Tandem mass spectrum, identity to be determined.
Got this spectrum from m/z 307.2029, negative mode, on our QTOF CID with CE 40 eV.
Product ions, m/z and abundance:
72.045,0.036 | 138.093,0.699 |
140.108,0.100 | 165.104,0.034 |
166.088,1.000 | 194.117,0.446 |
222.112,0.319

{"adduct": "[M-H]-", "formula": "C17H28N2O3", "groups": "amide", "smiles": "C1CCCC1NC(=O)CCC(=O)NC1CCOC(C2CC2)C1"}
